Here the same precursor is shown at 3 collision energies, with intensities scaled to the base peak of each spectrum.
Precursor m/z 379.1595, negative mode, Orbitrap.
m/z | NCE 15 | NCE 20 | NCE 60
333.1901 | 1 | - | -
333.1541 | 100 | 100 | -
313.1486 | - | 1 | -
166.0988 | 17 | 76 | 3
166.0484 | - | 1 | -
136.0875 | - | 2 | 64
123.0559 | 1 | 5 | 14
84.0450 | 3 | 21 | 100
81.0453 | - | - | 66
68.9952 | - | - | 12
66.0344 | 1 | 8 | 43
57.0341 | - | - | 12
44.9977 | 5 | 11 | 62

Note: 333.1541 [C14H20F3N4O2-] is the top peak at low CE, replaced by 84.0450 [C4H6NO-] once the energy is high.
ADDUCT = [M+HCOO]-
FRAGMENTS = 333.1541 C14H20F3N4O2-, 166.0988 C8H12N3O-, 136.0875 C7H10N3-, 123.0559 C6H7N2O-, 84.0450 C4H6NO-, 81.0453 C4H5N2-, 68.9952 CF3-, 66.0344 C4H4N-
FORMULA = C14H21F3N4O2
SMILES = CC(C)C(NC(=O)N1CCOC(c2ccnn2C)C1)C(F)(F)F
NAME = 2-(1-methyl-1H-pyrazol-5-yl)-N-[(2S)-1,1,1-trifluoro-3-methylbutan-2-yl]morpholine-4-carboxamide
